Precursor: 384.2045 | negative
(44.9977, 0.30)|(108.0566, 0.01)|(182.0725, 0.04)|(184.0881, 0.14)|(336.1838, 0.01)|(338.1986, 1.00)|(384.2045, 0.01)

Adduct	[M+HCOO]-
Candidate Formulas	C16H34FNOS2 (-0.8 ppm), C19H25N5O (+1.1 ppm), C15H33NO5S (-4.9 ppm); 11 CHNOPSFCl formulas within 5 ppm
Formula	C19H25N5O
Precursor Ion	C20H26N5O3-
Fragments	338.1986 C19H24N5O-, 184.0881 C11H10N3-, 182.0725 C11H8N3-
Neutral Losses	CH2O2 (formic acid from the adduct) to 338.1986
Smiles	Cc1ccc(Nc2cccc(C(=O)NCC3(C)CCNCC3)c2)nn1
Instrument	Orbitrap ID-X, MSn scans merged into one pseudo-MS2
Collision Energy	merged NCE 15/20/40/60
